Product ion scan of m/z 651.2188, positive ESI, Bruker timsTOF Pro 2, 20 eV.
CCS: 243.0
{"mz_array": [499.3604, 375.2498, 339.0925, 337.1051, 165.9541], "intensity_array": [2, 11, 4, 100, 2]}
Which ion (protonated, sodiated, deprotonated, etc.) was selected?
[2M+Na]+
What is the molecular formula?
C13H19ClN4O3
